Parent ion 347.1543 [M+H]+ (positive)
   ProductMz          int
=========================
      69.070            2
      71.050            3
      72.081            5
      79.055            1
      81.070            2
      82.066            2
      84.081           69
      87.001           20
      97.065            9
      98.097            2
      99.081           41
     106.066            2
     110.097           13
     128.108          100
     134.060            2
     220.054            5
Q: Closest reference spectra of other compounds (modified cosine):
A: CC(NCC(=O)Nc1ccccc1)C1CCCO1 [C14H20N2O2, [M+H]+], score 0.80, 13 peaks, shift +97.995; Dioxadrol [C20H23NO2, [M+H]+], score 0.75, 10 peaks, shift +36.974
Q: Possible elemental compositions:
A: C13H25ClF2N2O4 (-0.2 ppm), C11H21F3N4O5 (+1.8 ppm), C17H22N4O2S (+2.0 ppm), C10H25ClFN6O2P (+6.1 ppm), C22H22N2S (-9.7 ppm); 69 CHNOPSFCl formulas within 10 ppm
Q: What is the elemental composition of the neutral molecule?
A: C17H22N4O2S
Q: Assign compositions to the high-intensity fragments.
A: 220.054 C10H10N3OS+, 128.108 C7H14NO+, 110.097 C7H12N+, 99.081 C6H11O+, 97.065 C6H9O+, 87.001 C2H3N2S+, 84.081 C5H10N+, 72.081 C4H10N+
Q: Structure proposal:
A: Cc1ccc(NC(=O)c2nnc(CNC(C)C3CCCO3)s2)cc1
Q: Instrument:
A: Bruker timsTOF Pro 2
Q: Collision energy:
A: 40 eV
Q: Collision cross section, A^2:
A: 194.4
